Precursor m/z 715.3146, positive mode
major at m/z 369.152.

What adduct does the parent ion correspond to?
[2M+Na]+
Which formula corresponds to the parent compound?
C15H21F3N4O2
Instrument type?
Bruker timsTOF Pro 2
Collision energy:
20/40/60 eV combined
CCS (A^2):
266.5
